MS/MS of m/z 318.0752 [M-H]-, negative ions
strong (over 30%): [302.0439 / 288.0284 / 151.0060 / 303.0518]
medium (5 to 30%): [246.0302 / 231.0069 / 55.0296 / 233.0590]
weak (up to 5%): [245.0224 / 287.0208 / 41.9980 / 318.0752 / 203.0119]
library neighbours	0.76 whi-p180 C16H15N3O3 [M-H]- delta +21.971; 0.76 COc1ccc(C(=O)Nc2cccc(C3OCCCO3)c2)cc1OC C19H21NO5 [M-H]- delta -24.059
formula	C14H14ClN5O2
fragments	303.0518 C13H10ClN5O2-, 302.0439 C13H9ClN5O2-, 288.0284 C12H7ClN5O2-
smiles	c12nc(Nc3cccc(Cl)c3)n(C)c1c(=O)n(C)c(=O)n2C
instrument	Orbitrap ID-X
collision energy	NCE 60
